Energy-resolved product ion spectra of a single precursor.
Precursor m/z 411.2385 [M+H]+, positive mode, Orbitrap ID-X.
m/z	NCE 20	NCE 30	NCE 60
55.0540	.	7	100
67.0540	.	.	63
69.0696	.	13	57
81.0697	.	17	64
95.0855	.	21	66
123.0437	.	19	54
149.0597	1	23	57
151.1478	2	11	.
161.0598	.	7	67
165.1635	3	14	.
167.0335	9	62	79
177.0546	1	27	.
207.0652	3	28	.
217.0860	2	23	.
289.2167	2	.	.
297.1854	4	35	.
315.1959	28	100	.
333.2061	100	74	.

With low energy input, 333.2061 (C20H29O4+) is the prominent product ion; with high energy input, 55.0540 (C4H7+) is.
Annotated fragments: 333.2061 C20H29O4+, 315.1959 C20H27O3+, 297.1854 C20H25O2+, 217.0860 C13H13O3+, 207.0652 C11H11O4+, 177.0546 C10H9O3+, 167.0335 C8H7O4+, 165.1635 C12H21+. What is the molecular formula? C22H34O7. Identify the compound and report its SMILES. CC(=O)OC(CCCCCCCCCC(C)O)Cc1cc(O)cc(O)c1C(=O)O. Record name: 2-[(2R,12S)-2-acetyloxy-12-hydroxytridecyl]-4,6-dihydroxybenzoic acid.
